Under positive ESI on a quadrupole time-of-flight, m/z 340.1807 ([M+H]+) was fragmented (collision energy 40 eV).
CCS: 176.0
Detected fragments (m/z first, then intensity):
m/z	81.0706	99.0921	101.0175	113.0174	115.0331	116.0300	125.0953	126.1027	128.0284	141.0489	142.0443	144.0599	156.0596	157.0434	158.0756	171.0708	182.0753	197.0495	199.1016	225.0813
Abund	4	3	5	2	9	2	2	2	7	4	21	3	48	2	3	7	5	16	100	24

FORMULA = C15H25N5O2S
SMILES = Cc1nsc(N2CCCN(C(=O)NC3CCC(O)CC3)CC2)n1
